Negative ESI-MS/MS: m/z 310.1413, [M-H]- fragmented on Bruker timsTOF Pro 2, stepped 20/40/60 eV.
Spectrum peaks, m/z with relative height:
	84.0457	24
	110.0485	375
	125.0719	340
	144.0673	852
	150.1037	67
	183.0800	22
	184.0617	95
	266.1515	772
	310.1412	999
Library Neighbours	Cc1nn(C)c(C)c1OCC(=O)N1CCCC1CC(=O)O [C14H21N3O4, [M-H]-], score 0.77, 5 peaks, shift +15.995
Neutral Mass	311.1481
Candidate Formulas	C14H21N3O5 (+1.5 ppm), C15H17N7O (-2.8 ppm), C12H20F3N3O3 (+9.3 ppm); 27 CHNOPSFCl formulas within 10 ppm
Formula	C14H21N3O5
Fragments	266.1515 C13H20N3O3-; 184.0617 C8H10NO4-; 150.1037 C8H12N3-; 144.0673 C6H10NO3-; 125.0719 C6H9N2O-; 110.0485 C5H6N2O-
Smiles	Cc1nn(C)c(C)c1OCC(=O)N1CCOCC1CC(=O)O
